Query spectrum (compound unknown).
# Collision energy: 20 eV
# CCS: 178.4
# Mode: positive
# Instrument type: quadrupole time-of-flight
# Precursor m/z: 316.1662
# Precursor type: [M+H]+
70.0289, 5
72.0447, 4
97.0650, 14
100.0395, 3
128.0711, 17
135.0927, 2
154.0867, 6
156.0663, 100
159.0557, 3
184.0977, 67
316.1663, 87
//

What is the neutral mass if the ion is [M+H]+? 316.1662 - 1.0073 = 315.1589 Da.
34 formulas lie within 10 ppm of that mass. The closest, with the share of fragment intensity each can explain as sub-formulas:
C14H22FN3O4 -1.6 ppm, 98%
C17H21N3O3 +2.0 ppm, 99%
C15H26NO4P -3.2 ppm, 98%
Consensus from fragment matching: C17H21N3O3 (+2.0 ppm error, RDBE 9).
Fragment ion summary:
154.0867 C8H12NO2+, loss of C9H10N2O
128.0711 C6H10NO2+, loss of C11H12N2O
97.0650 C6H9O+, loss of C11H13N3O2
72.0447 C3H6NO+, loss of C14H16N2O2
70.0289 C3H4NO+, loss of C14H18N2O2
For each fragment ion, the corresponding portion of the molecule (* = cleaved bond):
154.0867 *N1CCOC2(CCOCC2)C1
97.0650 *CC1(*)CCOCC1
Spectrum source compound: Cc1ccc(-c2noc(N3CCOC4(CCOCC4)C3)n2)cc1, C17H21N3O3.
